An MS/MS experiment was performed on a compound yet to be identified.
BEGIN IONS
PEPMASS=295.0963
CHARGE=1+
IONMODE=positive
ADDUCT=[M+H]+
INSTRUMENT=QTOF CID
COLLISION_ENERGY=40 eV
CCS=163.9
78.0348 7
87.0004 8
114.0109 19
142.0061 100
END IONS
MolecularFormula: C13H15ClN4O2. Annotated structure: Cc1noc(C2CCN(C(=O)c3cc(Cl)cn3C)C2)n1.
